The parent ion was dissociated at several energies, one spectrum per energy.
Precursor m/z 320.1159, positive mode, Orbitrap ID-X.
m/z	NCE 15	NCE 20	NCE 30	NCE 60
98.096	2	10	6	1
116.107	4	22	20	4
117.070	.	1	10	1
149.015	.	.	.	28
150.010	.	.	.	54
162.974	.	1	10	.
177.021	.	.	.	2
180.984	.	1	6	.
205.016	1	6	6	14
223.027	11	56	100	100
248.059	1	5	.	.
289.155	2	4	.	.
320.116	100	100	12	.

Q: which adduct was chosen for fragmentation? [M+H]+
For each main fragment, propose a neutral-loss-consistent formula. 205.016 C10H6ClN2O+, 116.107 C6H14NO+
Chemical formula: C16H18ClN3O2
Output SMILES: CC1COCCN(C(=O)c2cc(-c3ccccc3Cl)n[nH]2)C1
